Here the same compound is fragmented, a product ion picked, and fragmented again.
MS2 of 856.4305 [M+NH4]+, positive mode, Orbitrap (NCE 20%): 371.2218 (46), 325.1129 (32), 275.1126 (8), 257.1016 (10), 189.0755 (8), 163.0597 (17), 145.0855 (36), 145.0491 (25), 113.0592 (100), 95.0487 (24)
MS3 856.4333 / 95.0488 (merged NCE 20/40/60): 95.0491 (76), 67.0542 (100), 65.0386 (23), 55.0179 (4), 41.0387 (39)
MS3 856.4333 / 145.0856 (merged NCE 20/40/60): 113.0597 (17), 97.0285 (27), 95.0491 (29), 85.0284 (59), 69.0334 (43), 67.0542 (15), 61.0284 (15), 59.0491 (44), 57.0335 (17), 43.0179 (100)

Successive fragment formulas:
C42H66NO17+, minus C36H59NO16 gives C6H7O+
C42H66NO17+, minus C35H53NO14 gives C7H13O3+
Q: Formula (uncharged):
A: C42H62O17
Q: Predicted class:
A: Organooxygen compounds / Carbohydrates and carbohydrate conjugates
Q: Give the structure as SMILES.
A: COC1CC(OC2CCC3(C)C(CCC45OC46CC=C(C4=CC(=O)OC4)C6(C)CCC35)C2)OC(C)C1OC1OC(COC2OC(CO)C(O)C(O)C2O)C(O)C(O)C1O
Q: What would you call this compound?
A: Dehydroadynerigenin beta-neritrioside
